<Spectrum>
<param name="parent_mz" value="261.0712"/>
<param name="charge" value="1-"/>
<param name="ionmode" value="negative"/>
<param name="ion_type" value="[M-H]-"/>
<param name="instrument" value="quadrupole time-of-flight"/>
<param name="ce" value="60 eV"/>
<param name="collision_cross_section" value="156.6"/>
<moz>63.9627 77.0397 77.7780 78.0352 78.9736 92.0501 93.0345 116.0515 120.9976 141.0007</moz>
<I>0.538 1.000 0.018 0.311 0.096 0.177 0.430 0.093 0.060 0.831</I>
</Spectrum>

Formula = C13H14N2O2S
Smiles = CC(NS(=O)(=O)c1ccccc1)c1cccnc1
